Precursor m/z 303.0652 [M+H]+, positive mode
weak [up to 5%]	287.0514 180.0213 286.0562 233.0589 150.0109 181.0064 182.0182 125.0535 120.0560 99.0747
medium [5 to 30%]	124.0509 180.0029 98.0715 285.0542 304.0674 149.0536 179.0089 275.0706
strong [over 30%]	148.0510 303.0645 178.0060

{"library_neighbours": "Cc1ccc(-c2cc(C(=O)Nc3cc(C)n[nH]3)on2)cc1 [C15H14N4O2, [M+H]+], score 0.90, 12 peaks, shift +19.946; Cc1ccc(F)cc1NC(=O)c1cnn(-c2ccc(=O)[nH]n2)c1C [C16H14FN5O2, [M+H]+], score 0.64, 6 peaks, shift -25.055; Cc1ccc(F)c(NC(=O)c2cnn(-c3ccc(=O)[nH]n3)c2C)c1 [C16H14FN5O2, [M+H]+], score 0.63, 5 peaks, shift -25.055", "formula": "C14H11ClN4O2", "precursor_ion": "C14H12ClN4O2+", "fragments": "285.0542 C14H10ClN4O+, 275.0706 C13H12ClN4O+, 180.0213 C9H7ClNO+, 178.0060 C9H5ClNO+, 124.0509 C5H6N3O+, 98.0715 C4H8N3+", "neutral_losses": "H2O (water) to 285.0542; CO (carbon monoxide) to 275.0706", "smiles": "Cn1ccc(NC(=O)c2cc(-c3cccc(Cl)c3)no2)n1", "instrument": "Bruker timsTOF Pro 2", "collision_energy": "20 eV", "ccs": "175.0"}
